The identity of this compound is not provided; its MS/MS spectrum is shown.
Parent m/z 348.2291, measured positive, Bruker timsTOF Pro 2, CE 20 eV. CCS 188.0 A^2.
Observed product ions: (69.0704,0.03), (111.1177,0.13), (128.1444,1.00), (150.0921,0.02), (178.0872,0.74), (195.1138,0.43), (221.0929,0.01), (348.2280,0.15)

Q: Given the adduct [M+H]+, what is the neutral mass? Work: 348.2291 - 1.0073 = 347.2218 Da.
Within 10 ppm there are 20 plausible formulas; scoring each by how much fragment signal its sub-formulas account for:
C12H29N9OS +0.7 ppm, 100%
C19H29N3O3 +2.7 ppm, 100%
C14H27F2N7O -7.8 ppm, 100%
C17H28F3N3O +9.7 ppm, 100%
Equal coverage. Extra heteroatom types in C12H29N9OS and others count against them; C19H29N3O3 stands (+2.7 ppm, RDBE 7).
Fragment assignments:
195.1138 C10H15N2O2+, loss of C9H15NO
178.0872 C10H12NO2+, loss of C9H18N2O
128.1444 C8H18N+, loss of C11H12N2O3
111.1177 C8H15+, loss of C11H15N3O3
69.0704 C5H9+, loss of C14H21N3O3
Bond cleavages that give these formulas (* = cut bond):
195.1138 *NCc1cccc(NC(=O)COC)c1
178.0872 *Cc1cccc(NC(=O)COC)c1
128.1444 *NCC1CCC(C)CC1
111.1177 *CC1CCC(C)CC1
Match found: C19H29N3O3 / COCC(=O)Nc1cccc(CNC(=O)NCC2CCC(C)CC2)c1
